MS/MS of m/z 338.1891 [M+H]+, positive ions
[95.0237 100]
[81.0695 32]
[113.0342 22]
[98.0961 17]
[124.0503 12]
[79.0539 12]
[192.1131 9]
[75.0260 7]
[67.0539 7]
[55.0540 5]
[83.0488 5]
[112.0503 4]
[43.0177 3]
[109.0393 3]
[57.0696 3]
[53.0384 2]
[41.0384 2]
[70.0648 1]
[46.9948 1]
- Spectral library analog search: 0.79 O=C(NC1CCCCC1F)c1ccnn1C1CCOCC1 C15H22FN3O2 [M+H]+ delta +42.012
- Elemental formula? C17H27N3O2S
- Substructures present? amide, thioether, pyrazole
- Molecular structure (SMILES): CCSC1CCCCN(C(=O)c2ccn(C3CCOCC3)n2)C1
- Instrument: Orbitrap ID-X
- Which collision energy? 60% (normalized)
